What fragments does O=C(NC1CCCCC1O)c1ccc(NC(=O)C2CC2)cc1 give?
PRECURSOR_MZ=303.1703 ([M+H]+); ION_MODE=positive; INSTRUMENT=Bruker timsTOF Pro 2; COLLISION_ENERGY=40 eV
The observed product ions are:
188.0714 21 C11H10NO2+
121.0291 5
120.0453 100 C7H6NO+
92.0505 4 C6H6N+
CCS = 180.0
